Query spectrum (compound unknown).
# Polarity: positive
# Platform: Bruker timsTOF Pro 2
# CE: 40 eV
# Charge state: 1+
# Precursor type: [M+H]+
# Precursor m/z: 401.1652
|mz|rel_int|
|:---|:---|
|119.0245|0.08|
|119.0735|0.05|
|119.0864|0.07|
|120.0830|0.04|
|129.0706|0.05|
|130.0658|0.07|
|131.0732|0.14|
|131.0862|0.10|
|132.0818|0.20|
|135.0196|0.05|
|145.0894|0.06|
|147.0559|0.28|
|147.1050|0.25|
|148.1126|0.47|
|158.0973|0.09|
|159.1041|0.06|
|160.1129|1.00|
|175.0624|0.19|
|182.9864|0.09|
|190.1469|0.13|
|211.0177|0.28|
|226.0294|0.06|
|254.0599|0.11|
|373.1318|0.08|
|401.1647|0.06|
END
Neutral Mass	400.1569
Formula	C20H24N4O3S
Groups	secondary amine; sulfonamide; benzene ring; pyridine; piperazine
Smiles	c12ncc(S(=O)(=O)N3CCNCC3c3ccc(CC)cc3)cc1c(CC)no2
